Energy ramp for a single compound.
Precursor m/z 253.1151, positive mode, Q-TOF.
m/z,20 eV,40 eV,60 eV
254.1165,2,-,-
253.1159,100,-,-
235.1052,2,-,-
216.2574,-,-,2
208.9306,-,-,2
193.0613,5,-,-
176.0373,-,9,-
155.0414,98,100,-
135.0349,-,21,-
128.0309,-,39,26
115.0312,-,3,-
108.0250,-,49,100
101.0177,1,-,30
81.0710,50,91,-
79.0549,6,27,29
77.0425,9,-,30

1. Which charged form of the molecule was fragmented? [M+H]+
2. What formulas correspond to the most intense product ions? 155.0414 C7H5F2N2+; 135.0349 C7H4FN2+; 128.0309 C6H4F2N+; 81.0710 C6H9+
3. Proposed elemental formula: C13H14F2N2O
4. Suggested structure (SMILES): N#Cc1cc(F)c(NC2CCC(O)CC2)c(F)c1
